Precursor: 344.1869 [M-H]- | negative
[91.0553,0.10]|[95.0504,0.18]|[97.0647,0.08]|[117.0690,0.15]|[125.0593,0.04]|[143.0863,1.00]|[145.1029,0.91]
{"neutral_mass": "345.1940", "formula": "C20H27NO4", "groups": "carboxylic acid, amide, benzene ring, piperidine", "smiles": "O=C(O)c1ccccc1CC1CCN(C(=O)CC2CCCCO2)CC1", "instrument": "Bruker timsTOF Pro 2", "collision_energy": "60 eV", "ccs": "186.1"}
